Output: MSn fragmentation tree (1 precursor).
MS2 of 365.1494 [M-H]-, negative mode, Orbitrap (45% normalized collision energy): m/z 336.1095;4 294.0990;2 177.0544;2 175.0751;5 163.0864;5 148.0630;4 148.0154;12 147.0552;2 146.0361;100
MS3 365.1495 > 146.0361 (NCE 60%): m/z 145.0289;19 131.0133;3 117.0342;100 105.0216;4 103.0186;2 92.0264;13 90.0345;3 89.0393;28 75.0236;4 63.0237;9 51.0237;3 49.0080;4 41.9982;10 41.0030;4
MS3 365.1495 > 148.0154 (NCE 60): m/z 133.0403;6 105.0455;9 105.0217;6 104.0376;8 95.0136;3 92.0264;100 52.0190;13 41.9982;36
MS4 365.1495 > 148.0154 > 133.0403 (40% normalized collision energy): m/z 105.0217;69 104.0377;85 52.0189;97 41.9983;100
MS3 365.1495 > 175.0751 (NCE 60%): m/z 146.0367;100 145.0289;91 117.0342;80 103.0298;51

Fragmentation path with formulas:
C21H21N2O4- -(C10H10N2O2)-> C11H11O2-
1. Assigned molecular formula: C21H22N2O4
2. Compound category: Benzenoids > Benzene and substituted derivatives > Anilides
3. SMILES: c1(C)oc2ccc(OCC)cc2c1C(=O)Nc1ccc(N(C)C(C)=O)cc1
4. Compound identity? 5-ETHOXY-2-METHYL-N-[4-(N-METHYLACETAMIDO)PHENYL]-1-BENZOFURAN-3-CARBOXAMIDE
